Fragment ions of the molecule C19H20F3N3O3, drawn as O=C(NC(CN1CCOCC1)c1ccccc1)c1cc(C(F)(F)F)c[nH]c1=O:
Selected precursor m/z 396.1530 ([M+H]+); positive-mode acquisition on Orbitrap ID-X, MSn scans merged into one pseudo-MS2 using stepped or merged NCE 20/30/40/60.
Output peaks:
mass/charge	height %	ion
91.054	22	C7H7+
103.054	26	C8H7+
120.081	49	C8H10N+
141.026	20	C6H3F2N2+
189.027	22	C7H4F3N2O+
190.123	100	C12H16NO+
208.022	40
309.085	40	C15H12F3N2O2+
